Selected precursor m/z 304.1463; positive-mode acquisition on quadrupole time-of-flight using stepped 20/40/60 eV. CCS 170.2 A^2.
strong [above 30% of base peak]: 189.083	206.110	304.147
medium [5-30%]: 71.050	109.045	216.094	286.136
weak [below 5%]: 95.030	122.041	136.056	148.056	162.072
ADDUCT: [M+H]+
NEUTRAL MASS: 303.1383
DIAGNOSTIC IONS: 109.045 = fluorobenzyl
FORMULA: C16H18FN3O2
RDBE: 9
SMILES: O=C(NCCc1ccn(-c2ccc(F)cc2)n1)C1CCCO1
